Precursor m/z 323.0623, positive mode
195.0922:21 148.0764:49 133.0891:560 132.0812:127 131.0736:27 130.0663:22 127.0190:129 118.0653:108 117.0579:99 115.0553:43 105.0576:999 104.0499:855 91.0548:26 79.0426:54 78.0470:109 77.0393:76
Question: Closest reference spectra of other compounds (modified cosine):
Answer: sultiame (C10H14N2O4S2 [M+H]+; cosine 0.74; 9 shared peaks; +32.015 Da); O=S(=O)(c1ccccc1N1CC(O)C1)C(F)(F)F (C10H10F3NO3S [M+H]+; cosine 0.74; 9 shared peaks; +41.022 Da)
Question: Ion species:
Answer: [M+H]+
Question: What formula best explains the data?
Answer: C15H15ClN2O2S
Question: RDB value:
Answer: 9
Question: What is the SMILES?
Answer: O=S(=O)(Nc1cccc(Cl)c1)c1ccc2c(c1)CCCN2
Question: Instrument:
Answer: Bruker timsTOF Pro 2
Question: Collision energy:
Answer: 60 eV
Question: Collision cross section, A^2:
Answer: 178.7
